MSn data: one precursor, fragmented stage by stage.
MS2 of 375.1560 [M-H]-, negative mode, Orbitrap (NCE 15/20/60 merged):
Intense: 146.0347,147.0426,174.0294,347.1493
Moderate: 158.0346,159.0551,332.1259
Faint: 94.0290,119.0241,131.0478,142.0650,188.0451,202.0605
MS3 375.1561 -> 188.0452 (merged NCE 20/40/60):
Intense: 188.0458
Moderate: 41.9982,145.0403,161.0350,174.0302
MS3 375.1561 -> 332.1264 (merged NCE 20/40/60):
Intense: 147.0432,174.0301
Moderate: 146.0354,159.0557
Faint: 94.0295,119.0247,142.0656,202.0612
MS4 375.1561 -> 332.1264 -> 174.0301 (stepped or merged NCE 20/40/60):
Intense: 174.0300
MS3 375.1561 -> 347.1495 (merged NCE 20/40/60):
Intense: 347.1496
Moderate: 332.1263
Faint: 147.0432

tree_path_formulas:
C20H19N6O2- -(CH3N2)-> C19H16N4O2-
C20H19N6O2- -(N2)-> C20H19N4O2-
{"formula": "C20H20N6O2", "smiles": "c1cc(OC)c(-n2cnnn2)cc1NC(=O)CCCc1c[nH]c2ccccc12"}
